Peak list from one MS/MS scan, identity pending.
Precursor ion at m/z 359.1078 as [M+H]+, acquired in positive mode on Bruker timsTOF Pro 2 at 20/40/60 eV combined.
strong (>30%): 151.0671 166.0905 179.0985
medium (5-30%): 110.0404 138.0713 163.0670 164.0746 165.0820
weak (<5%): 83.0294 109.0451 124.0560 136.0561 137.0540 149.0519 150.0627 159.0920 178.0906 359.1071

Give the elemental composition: C18H16ClFN4O. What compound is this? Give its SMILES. c1cccc(Cl)c1-c1nnc(CN2CCN(C)c3cc(F)ccc32)o1.
